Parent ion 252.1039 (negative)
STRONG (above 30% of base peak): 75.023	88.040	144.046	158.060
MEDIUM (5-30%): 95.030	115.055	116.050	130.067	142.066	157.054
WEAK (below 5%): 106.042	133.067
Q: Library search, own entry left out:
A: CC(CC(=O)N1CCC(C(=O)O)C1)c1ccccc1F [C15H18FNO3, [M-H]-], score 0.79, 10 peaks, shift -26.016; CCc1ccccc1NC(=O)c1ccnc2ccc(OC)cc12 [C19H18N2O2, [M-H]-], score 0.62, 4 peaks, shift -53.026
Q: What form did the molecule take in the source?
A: [M-H]-
Q: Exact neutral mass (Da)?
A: 253.1114
Q: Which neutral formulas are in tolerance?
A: C10H21Cl2N3 (-0.3 ppm), C13H16FNO3 (-1.0 ppm), C8H20ClN5S (-6.4 ppm), C9H12FN7O (+9.6 ppm); 16 CHNOPSFCl formulas within 10 ppm
Q: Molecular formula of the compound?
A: C13H16FNO3
Q: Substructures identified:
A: carboxylic acid, amide, benzene ring, aryl fluoride
Q: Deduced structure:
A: CC(Cc1ccccc1F)C(=O)NC(C)C(=O)O
Q: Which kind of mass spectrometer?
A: Bruker timsTOF Pro 2
Q: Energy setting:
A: 60 eV
Q: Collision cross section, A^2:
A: 161.9
